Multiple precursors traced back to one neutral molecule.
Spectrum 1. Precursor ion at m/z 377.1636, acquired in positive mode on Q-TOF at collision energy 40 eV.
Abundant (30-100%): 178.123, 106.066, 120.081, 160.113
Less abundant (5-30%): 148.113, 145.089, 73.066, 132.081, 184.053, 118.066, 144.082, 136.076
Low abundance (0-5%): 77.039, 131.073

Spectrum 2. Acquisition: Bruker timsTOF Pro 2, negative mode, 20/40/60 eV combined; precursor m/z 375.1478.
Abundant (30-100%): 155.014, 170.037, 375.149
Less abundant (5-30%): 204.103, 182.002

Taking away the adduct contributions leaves 376.1563 from 377.1636 as [M+H]+; 376.1551 from 375.1478 as [M-H]-.
formula	C20H25ClN2O3
fragments	from the [M-H]- precursor, 204.103 C12H14NO2-, 182.002 C8H5ClNO2-, 170.037 C8H9ClNO-
smiles	C(C(O)CC)N(CC(=O)Nc1cc(C)c(Cl)cc1OC)c1ccccc1
